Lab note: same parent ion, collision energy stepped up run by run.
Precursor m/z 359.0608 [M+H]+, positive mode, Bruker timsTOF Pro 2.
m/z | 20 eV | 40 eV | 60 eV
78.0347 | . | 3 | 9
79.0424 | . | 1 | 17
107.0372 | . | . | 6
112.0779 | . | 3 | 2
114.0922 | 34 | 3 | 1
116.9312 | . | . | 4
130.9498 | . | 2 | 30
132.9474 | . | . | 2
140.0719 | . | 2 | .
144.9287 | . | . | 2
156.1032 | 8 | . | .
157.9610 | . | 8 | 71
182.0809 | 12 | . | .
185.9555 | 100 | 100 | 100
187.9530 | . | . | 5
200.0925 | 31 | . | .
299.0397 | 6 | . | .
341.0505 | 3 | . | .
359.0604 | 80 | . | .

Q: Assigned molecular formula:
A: C14H19BrN2O4
Q: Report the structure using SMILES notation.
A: Cn1cc(Br)cc1C(=O)N(CCC(=O)O)CC1CCCO1
Q: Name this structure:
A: 3-[1-(4-bromo-1-methyl-1H-pyrrol-2-yl)-N-[(oxolan-2-yl)methyl]formamido]propanoic acid
